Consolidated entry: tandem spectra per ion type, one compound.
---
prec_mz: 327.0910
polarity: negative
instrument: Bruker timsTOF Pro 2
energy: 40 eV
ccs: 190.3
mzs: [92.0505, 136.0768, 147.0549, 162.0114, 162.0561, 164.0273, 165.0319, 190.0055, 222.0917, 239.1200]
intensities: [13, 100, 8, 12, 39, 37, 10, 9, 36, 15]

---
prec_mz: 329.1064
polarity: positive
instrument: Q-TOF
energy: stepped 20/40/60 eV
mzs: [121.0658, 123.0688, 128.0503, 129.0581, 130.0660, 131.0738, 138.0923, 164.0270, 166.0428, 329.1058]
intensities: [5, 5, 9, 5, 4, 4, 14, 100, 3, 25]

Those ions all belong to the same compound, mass 328.0983 from 327.0910 as [M-H]-; 328.0991 from 329.1064 as [M+H]+.
FORMULA	C18H17ClN2O2
FRAGMENTS	from the [M+H]+ precursor, 164.0270 C9H7ClN+, 138.0923 C8H12NO+, 129.0581 C9H7N+, 128.0503 C9H6N+, 121.0658 C8H9O+
SMILES	Cc1ccc(NC(=O)Cc2c[nH]c3cc(Cl)ccc23)c(C)c1O
